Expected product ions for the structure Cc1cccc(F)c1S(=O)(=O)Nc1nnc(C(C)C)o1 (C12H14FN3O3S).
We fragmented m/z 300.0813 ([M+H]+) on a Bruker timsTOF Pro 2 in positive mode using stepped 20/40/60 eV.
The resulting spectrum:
{"data": [[300.0814, 96, "C12H15FN3O3S+"], [173.0077, 75, "C7H6FO2S+"], [137.0516, 14], [125.0405, 8], [109.0454, 100, "C7H6F+"], [89.0405, 3], [83.0296, 36]]}
Collision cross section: 163.5
